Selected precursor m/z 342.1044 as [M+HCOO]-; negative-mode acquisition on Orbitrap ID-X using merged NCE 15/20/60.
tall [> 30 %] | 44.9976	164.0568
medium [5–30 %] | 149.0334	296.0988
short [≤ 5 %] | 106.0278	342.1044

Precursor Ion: C12H16N5O7-
Fragments: 296.0988 C11H14N5O5-
Neutral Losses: CH2O2 (formic acid from the adduct) to 296.0988
Formula: C11H15N5O5
Class: Nucleosides, nucleotides, and analogues > Purine nucleosides
Smiles: COc1nc(N)c2ncn(C3OC(CO)C(O)C3O)c2n1
Name: Spongosine
